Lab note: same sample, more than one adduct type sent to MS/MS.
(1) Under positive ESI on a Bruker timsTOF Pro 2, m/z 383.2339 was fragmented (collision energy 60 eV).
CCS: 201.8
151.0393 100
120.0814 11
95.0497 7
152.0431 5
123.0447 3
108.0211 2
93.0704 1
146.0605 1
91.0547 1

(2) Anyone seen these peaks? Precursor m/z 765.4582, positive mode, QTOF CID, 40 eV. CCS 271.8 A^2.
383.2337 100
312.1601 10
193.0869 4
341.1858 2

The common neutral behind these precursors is 382.2266 from 383.2339 as [M+H]+, 382.2255 from 765.4582 as [2M+H]+.
Which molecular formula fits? C23H30N2O3. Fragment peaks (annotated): from the [M+H]+ precursor, 151.0393 C8H7O3+; 120.0814 C8H10N+; 95.0497 C6H7O+. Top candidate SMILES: COc1ccc(C(=O)Nc2cc(CN3CCCC3)ccc2C)c(OC(C)C)c1.
